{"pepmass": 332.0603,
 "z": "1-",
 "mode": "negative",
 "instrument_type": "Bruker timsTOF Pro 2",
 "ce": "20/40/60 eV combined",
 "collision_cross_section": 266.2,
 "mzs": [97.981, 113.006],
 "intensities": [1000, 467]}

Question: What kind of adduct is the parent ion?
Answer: [M-H]-
Question: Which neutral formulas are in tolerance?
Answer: C8H17ClFN5O4S (+0.6 ppm), C16H15NO5S (+1.4 ppm), C9H9F6N5O2 (+4.6 ppm); 79 CHNOPSFCl formulas within 10 ppm
Question: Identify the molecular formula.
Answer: C16H15NO5S
Question: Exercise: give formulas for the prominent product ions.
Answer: 113.006 C5H5OS-; 97.981 C4H2OS-
Question: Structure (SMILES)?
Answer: COc1csc(C(=O)NC(C(=O)O)c2ccc3c(c2)CCO3)c1
